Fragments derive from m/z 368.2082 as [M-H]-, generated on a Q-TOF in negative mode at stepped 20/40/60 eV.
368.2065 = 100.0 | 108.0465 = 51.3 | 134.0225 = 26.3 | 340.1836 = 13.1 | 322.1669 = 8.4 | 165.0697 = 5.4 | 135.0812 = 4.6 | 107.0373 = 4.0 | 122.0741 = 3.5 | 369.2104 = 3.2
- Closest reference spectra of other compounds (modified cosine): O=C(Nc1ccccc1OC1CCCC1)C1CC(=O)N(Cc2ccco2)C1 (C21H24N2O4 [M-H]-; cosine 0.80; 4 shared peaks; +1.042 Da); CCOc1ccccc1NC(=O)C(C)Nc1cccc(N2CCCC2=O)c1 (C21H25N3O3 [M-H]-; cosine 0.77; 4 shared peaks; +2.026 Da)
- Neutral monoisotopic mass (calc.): 369.2165
- Write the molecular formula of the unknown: C20H27N5O2
- Rings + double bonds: 10
- Structural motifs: amide; tertiary amine; benzene ring; piperidine
- Report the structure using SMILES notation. CCOc1ccccc1NC(=O)CN1CCCC(c2nncn2C2CC2)C1
